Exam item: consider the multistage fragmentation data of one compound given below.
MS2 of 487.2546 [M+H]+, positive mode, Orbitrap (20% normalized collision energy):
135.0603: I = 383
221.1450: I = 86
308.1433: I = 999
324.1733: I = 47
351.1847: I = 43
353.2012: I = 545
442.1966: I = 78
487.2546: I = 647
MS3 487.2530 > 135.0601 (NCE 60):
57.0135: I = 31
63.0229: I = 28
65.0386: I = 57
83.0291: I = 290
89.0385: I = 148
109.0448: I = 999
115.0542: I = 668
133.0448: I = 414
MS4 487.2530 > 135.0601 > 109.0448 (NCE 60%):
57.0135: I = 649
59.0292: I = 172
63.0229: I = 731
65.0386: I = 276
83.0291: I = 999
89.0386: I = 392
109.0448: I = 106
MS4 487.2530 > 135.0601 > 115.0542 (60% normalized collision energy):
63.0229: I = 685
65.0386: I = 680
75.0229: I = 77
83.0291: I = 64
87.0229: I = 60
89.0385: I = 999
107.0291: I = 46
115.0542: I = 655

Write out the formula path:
C26H36FN4O2S+ -(C17H28N4O2S)-> C9H8F+ -(C2H2)-> C7H6F+
C26H36FN4O2S+ -(C17H28N4O2S)-> C9H8F+ -(FH)-> C9H7+
1. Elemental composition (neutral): C26H35FN4O2S
2. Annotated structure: c1cc(N2CCN(S(C)(=O)=O)CC2)ccc1C1CN(C2CCc3cccc(F)c32)CC1N(C)C
